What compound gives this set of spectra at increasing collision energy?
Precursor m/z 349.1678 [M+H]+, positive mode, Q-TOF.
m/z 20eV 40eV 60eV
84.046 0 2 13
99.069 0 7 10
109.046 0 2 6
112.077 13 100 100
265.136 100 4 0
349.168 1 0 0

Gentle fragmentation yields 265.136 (C14H18FN2O2+) as the main ion, while stronger fragmentation makes 112.077 (C6H10NO+) the main ion.
fragments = 265.136 C14H18FN2O2+, 112.077 C6H10NO+, 84.046 C4H6NO+
formula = C17H21FN4O3
smiles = Cc1noc(C2C(C)OCCN2CC(=O)NCc2ccccc2F)n1
